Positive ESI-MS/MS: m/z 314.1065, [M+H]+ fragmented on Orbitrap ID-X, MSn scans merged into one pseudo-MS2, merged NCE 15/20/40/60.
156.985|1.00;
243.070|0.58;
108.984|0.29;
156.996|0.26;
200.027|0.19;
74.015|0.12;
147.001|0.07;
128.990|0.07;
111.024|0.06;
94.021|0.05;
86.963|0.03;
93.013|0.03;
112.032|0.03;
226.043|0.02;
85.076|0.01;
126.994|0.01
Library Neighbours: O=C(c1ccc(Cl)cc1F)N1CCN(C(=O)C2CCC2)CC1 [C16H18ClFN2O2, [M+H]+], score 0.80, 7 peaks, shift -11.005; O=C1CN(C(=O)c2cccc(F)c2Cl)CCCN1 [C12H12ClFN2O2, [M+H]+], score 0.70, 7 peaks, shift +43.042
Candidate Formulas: C14H17ClFN3O2 (-0.3 ppm), C9H18Cl2FN7 (+2.4 ppm), C7H17ClFN9S (-2.5 ppm); 21 CHNOPSFCl formulas within 5 ppm
Formula: C14H17ClFN3O2
Fragments: 243.070 C11H13ClFN2O+; 200.027 C9H8ClFNO+; 156.985 C7H3ClFO+; 128.990 C6H3ClF+; 108.984 C6H2Cl+
Smiles: CCNC(=O)N1CCN(C(=O)c2cc(Cl)ccc2F)CC1
